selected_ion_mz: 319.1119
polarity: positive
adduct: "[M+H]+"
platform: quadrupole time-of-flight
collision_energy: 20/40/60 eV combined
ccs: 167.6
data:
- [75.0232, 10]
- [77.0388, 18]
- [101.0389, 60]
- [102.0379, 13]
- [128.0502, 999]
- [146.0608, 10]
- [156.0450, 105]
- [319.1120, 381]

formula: C16H18N2O3S
name: 2,3-dimethyl-4-(quinoline-2-carbonyl)-1lambda6-thiomorpholine-1,1-dione
smiles: CC1C(C)S(=O)(=O)CCN1C(=O)c1ccc2ccccc2n1
